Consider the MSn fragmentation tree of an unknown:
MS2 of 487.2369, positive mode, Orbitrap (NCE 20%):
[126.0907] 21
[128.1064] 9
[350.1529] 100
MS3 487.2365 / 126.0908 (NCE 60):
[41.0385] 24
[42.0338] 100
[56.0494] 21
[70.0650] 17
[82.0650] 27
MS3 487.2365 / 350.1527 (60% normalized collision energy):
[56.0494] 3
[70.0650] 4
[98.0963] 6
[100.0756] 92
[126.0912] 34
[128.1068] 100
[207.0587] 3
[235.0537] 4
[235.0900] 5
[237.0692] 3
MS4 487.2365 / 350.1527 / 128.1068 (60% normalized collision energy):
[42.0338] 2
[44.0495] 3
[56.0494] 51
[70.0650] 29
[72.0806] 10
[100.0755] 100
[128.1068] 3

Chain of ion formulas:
C25H35N4O4S+, minus C18H23N3O3S gives C7H12NO+
C25H35N4O4S+, minus C8H11NO gives C17H24N3O3S+, minus C10H10N2O2S gives C7H14NO+
ADDUCT	[M+H]+
FORMULA	C25H34N4O4S
SMILES	COc1ccc(C)cc1NC(=O)CSc1nc(=O)n(CCCN2CCOCC2)c2c1CCCC2
